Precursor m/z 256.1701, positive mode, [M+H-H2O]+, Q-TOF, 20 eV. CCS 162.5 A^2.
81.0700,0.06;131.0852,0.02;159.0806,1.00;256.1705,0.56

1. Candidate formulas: C10H23N7S (-0.6 ppm), C17H23NO2 (+1.9 ppm), C7H21F2N7O2 (+3.3 ppm), C12H24ClN5 (+5.0 ppm), C10H20FN7O (+7.5 ppm); 7 CHNOPSFCl formulas within 10 ppm
2. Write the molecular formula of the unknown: C17H23NO2
3. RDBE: 7
4. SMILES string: OCC(CNC(=O)c1ccc(C)c2c1CCC2)C1CC1
